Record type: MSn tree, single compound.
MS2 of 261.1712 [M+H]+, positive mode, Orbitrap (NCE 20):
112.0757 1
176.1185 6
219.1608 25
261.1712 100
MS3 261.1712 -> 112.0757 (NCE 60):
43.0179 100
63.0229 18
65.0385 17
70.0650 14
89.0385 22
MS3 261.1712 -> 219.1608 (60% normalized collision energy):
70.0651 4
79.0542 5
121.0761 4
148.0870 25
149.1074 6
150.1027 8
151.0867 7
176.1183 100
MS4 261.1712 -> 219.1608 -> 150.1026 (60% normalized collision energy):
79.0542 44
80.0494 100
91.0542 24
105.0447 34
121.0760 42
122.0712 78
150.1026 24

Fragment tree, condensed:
C14H21N4O+ -(C8H11N3)-> C6H10NO+
C14H21N4O+ -(C2H2O)-> C12H19N4+ -(C4H7N)-> C8H12N3+
Question: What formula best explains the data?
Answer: C14H20N4O
Question: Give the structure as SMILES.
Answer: CC(=O)N1CCN(c2ncc3c(n2)CCCC3)CC1
